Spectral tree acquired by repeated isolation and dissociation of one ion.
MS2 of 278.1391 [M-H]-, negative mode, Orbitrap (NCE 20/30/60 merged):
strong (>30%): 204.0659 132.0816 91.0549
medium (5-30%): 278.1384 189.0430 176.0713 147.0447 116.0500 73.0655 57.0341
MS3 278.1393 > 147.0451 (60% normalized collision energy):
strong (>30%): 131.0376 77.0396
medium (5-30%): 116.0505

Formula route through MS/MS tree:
C15H20NO4- -(C6H13NO2)-> C9H7O2-
FORMULA: C15H21NO4
CLASS: Carboxylic acids and derivatives
SMILES: CN(C(=O)OC(C)(C)C)C(Cc1ccccc1)C(=O)O
NAME: Boc-N-Me-Phe-OH
